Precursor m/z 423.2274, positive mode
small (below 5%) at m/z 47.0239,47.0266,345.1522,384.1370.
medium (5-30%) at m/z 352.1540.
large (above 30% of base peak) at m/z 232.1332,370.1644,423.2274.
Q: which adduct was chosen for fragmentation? [M+H]+
Neutral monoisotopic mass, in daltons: 422.2206
MolecularFormula: C25H30N2O4
Q: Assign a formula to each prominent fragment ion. 352.1540 C21H22NO4+; 232.1332 C14H18NO2+
Precursor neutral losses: C4H9N (pyrrolidine) to 352.1540
Enter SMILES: O=C(COc1ccccc1)N1CCCC(COc2ccc(C(=O)N3CCCC3)cc2)C1
State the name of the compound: 2-PHENOXY-1-(3-{[4-(PYRROLIDINE-1-CARBONYL)PHENOXY]METHYL}PIPERIDIN-1-YL)ETHAN-1-ONE
Instrument: Orbitrap ID-X
CE: 20% (normalized)
